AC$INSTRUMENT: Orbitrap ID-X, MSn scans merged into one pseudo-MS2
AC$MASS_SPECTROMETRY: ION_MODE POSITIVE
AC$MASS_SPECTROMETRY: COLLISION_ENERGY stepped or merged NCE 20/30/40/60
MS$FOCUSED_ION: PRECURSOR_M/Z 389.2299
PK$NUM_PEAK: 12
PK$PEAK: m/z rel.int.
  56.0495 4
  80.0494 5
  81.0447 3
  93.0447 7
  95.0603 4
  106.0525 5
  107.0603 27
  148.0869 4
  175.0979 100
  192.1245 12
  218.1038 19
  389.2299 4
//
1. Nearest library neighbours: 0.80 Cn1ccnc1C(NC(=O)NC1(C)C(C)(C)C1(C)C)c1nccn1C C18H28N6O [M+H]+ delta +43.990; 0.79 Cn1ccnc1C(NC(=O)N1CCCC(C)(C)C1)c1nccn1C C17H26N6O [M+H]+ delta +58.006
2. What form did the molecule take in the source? [M+H]+
3. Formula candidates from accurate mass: C18H36Cl2F2N2 (+0.7 ppm), C19H28N6O3 (+0.9 ppm), C12H34ClN8O2P (-1.2 ppm), C15H33FN2O8 (+1.4 ppm), C13H29N10O2P (+3.5 ppm); 28 CHNOPSFCl formulas within 5 ppm
4. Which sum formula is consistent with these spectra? C19H28N6O3
5. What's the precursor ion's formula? C19H29N6O3+
6. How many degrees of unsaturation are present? 9
7. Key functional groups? carboxylic acid, urea, imidazole
8. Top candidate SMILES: CC(NC(=O)NC(c1nccn1C)c1nccn1C)C1CC(C(=O)O)C1(C)C
